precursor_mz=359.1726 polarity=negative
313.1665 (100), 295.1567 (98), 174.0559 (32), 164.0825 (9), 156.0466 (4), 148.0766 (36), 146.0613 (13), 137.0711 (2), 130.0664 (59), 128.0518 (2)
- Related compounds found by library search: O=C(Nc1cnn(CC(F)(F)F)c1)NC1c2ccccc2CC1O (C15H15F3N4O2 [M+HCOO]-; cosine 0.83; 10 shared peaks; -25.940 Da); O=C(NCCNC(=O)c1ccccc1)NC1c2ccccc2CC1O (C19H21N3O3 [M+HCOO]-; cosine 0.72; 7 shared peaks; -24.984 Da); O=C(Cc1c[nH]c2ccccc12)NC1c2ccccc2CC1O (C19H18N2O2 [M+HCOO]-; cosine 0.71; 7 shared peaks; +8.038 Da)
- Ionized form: [M+HCOO]-
- Which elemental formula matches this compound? C17H22N4O2
- Major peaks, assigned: 313.1665 C17H21N4O2-, 295.1567 C17H19N4O-, 130.0664 C9H8N-
- Can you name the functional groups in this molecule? alcohol; urea; benzene ring; pyrazole
- Give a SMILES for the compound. CC(C)Cn1cc(NC(=O)NC2c3ccccc3CC2O)cn1
- Instrument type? Bruker timsTOF Pro 2
- Energy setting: 20/40/60 eV combined
- Collision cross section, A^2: 194.4
